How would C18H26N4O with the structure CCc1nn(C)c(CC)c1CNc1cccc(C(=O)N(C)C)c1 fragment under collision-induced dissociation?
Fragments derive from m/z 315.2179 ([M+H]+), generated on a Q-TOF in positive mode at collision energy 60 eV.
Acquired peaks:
mz;Rel. Int.;Ion
151.1237;100;C9H15N2+
136.1001;36;C8H12N2+
135.0925;30;C8H11N2+
123.0924;59;C7H11N2+
122.0841;6;C7H10N2+
121.0768;25;C7H9N2+
109.0764;6;C6H9N2+
82.0657;5;
CCS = 172.5
